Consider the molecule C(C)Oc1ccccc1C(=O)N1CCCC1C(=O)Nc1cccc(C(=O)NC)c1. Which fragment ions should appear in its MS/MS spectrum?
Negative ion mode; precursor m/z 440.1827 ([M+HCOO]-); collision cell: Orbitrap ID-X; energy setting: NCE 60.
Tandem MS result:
44.998 = 0.16
92.050 = 0.46 C6H6N-
93.034 = 0.09 C6H5O-
118.029 = 0.10 C7H4NO-
144.045 = 0.54 C9H6NO-
149.071 = 1.00 C8H9N2O-
175.051 = 0.25 C9H7N2O2-
246.124 = 0.41 C13H16N3O2-
